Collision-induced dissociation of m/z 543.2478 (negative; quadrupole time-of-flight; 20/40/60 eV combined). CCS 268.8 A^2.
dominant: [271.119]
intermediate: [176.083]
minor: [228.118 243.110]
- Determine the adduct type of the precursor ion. [2M-H]-
- Monoisotopic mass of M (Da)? 272.1273
- Write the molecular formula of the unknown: C14H16N4O2
- SMILES: O=C(Nc1cc(C2CCCC2)[nH]n1)c1ccc(O)nc1
